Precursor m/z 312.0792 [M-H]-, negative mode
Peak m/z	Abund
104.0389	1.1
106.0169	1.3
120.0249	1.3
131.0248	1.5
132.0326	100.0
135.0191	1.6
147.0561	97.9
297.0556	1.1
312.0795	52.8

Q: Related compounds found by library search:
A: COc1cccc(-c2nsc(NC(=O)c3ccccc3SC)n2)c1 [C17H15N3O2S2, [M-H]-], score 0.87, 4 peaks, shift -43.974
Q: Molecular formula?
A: C16H12FN3O3
Q: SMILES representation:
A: COc1ccc(NC(=O)c2cc(-c3cccc(F)c3)no2)cn1
Q: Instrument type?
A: Bruker timsTOF Pro 2
Q: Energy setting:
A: 20/40/60 eV combined
Q: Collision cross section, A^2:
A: 176.0
